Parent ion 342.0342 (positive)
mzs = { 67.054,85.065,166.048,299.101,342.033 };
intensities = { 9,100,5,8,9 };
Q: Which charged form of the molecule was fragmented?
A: [M+H]+
Q: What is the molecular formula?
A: C14H16BrNO4
Q: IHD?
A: 7
Q: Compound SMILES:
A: Cc1c(NC(=O)C2CCCCO2)cc(Br)cc1C(=O)O
Q: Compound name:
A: 5-bromo-2-methyl-3-(oxane-2-amido)benzoic acid
Q: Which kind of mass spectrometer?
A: Bruker timsTOF Pro 2
Q: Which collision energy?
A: 20/40/60 eV combined
Q: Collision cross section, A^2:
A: 172.9
